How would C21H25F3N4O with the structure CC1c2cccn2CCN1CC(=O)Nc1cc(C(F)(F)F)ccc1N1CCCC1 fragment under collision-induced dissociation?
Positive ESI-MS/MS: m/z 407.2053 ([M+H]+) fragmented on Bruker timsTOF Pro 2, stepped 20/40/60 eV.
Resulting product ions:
major (over 30%): 149.1079, 407.2057
moderate (5 to 30%): 106.0654, 120.0812, 132.0808, 134.0843, 177.1029, 271.1052
Collision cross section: 196.3
